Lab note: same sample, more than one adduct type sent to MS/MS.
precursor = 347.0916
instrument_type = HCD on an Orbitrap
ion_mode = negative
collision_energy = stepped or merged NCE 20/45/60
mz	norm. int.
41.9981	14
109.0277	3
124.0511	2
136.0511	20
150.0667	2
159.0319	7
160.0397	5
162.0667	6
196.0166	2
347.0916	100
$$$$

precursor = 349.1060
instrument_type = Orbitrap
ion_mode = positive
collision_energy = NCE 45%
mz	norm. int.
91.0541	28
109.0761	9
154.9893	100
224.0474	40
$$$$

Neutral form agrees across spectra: 348.0989 from 347.0916 as [M-H]-, 348.0987 from 349.1060 as [M+H]+.
FORMULA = C16H17ClN4O3
FRAGMENTS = from the [M+H]+ precursor, 224.0474 C11H11ClNO2+; 154.9893 C7H4ClO2+
SMILES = COc1cc(N2CCN(C(=O)c3cc(O)ccc3Cl)CC2)ncn1
